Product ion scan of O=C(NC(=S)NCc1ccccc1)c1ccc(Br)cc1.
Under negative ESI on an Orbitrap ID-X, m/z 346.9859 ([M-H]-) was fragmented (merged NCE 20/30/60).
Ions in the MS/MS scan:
197.9553 100
41.9980 13
57.9751 10
288.0028 10
78.9183 8
346.9850 7
312.9983 4
148.0221 3
